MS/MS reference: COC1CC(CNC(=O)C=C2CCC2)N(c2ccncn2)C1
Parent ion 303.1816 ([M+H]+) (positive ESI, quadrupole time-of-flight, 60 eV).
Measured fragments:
m/z 80.037 (19) | 82.066 (21) | 95.052 (28) | 96.055 (16) | 108.056 (34) | 120.056 (100) | 137.059 (31) | 160.088 (39)
